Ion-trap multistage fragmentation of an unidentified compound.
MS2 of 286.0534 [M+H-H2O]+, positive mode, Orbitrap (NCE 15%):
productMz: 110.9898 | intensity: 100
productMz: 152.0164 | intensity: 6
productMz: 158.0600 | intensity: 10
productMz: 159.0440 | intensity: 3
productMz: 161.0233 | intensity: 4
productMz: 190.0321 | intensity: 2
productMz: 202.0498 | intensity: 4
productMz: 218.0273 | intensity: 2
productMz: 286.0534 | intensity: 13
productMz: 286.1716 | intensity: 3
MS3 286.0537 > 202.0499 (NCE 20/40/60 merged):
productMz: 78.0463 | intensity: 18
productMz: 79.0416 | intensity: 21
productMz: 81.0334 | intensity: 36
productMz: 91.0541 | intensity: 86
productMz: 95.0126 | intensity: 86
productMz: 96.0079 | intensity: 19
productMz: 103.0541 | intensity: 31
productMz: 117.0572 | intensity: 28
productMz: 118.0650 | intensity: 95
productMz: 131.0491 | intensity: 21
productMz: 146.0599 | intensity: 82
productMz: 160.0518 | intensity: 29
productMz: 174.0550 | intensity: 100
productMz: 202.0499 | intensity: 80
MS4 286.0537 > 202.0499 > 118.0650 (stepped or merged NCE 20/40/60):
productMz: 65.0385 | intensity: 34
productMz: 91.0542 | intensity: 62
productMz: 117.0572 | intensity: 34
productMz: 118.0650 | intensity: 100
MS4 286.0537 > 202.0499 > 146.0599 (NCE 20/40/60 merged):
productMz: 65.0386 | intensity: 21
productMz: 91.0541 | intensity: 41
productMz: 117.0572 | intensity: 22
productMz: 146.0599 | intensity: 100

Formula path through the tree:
C15H12NO3S+ -(C4H4S)-> C11H8NO3+ -(C2O2)-> C9H8NO+
Question: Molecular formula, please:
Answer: C15H13NO4S
Question: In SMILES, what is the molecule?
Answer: O=C(NCC(O)c1ccc(-c2ccco2)o1)c1cccs1
